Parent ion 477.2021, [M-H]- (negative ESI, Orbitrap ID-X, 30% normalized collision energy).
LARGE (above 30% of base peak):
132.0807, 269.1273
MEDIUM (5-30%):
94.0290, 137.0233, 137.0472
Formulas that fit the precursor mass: C22H37Cl2FN4S (-1.3 ppm), C27H30N2O6 (-2.1 ppm), C16H35FN4O9S (-3.1 ppm), C28H34N2OS2 (-3.9 ppm), C22H33F3N2O4S (-4.1 ppm); 121 CHNOPSFCl formulas within 5 ppm. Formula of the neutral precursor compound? C27H30N2O6. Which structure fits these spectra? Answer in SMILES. COc1ccc(CCNC(=O)COc2coc(CN3c4ccccc4CC3C)cc2=O)cc1OC.
